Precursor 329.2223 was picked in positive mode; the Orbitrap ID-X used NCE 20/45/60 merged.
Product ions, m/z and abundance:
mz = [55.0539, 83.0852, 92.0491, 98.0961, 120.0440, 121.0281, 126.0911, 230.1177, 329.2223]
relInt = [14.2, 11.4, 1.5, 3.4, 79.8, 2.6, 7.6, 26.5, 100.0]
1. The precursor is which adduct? [M+H]+
2. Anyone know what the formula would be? C20H28N2O2
3. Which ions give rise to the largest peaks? 230.1177 C14H16NO2+; 126.0911 C7H12NO+; 120.0440 C7H6NO+; 83.0852 C6H11+; 55.0539 C4H7+
4. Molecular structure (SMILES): O=C(Nc1ccc(C(=O)N2CCCCCC2)cc1)C1CCCCC1
5. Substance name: N-[4-(1-azepanylcarbonyl)phenyl]cyclohexanecarboxamide
